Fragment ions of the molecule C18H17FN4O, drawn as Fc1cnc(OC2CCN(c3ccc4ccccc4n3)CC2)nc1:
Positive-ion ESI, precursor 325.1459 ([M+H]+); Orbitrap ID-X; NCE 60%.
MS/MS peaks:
157.076;100 [C10H9N2+], 183.092;15 [C12H11N2+], 146.060;11 [C9H8NO+], 211.123;5 [C14H15N2+], 128.049;3 [C9H6N+]
